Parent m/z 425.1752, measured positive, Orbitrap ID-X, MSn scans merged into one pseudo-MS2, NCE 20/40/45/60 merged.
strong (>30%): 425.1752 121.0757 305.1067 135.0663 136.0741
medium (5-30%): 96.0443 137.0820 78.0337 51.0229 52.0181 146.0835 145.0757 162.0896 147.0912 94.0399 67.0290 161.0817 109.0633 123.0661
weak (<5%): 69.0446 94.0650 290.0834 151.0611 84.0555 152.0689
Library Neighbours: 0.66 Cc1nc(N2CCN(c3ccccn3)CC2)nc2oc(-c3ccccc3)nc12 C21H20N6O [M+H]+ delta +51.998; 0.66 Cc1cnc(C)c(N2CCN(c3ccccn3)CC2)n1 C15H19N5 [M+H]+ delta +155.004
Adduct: [M+H]+
Formula: C21H24N6O2S
Precursor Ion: C21H25N6O2S+
Fragments: 305.1067 C14H17N4O2S+; 146.0835 C9H10N2+; 137.0820 C6H9N4+; 136.0741 C6H8N4+; 135.0663 C6H7N4+; 121.0757 C7H9N2+; 78.0337 C5H4N+; 51.0229 C4H3+
Rdbe: 13
Name: 5-(4-ETHYLBENZENESULFONYL)-2-[4-(PYRIDIN-2-YL)PIPERAZIN-1-YL]PYRIMIDIN-4-AMINE
Smiles: CCc1ccc(S(=O)(=O)c2cnc(N3CCN(c4ccccn4)CC3)nc2N)cc1
